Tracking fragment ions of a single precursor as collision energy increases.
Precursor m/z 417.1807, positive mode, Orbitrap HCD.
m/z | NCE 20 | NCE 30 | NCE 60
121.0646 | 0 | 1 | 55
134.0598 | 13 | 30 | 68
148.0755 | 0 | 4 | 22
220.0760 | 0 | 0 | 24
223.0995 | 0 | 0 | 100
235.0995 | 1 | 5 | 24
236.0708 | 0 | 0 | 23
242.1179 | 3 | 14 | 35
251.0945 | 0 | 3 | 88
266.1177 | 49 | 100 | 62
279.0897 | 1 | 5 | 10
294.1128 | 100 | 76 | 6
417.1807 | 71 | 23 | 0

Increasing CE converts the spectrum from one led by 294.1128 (C18H16NO3+) to one led by 223.0995 (C15H13NO+).
Q: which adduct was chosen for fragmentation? [M+H]+. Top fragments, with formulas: 294.1128 C18H16NO3+; 266.1177 C17H16NO2+; 251.0945 C16H13NO2+; 242.1179 C15H16NO2+; 236.0708 C15H10NO2+; 235.0995 C16H13NO+; 223.0995 C15H13NO+; 220.0760 C15H10NO+. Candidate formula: C25H24N2O4. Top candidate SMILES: C1(c2cccc(OC)c2)C=C(Nc2ccc(OC)cc2)C(=O)N1c1ccc(OC)cc1.
